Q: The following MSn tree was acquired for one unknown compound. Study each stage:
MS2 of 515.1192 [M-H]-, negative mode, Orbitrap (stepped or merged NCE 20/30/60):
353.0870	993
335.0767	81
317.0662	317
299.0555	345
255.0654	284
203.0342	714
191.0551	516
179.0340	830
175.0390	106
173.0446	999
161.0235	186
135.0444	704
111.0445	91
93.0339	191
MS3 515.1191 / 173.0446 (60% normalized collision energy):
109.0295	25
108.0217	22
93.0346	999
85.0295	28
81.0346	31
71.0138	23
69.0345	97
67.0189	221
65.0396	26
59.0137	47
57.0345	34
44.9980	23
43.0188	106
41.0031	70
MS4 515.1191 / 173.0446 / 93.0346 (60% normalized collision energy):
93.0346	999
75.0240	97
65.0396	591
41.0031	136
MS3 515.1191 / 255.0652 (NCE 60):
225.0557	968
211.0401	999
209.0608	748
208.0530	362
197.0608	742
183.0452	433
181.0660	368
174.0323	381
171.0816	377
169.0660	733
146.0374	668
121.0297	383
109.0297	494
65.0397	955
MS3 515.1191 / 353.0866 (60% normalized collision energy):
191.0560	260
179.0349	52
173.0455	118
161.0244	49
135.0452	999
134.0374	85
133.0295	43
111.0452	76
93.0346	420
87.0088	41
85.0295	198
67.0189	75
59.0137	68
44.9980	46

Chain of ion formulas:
C25H23O12-, minus C18H14O7 gives C7H9O5-, minus CH4O4 gives C6H5O-
C25H23O12-, minus C10H12O8 gives C15H11O4-
C25H23O12-, minus C9H6O3 gives C16H17O9-
{"formula": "C25H24O12", "name": "1,4-Dicaffeoylquinic acid", "smiles": "O=C(C=Cc1ccc(O)c(O)c1)OC1C(O)CC(OC(=O)C=Cc2ccc(O)c(O)c2)(C(=O)O)CC1O"}
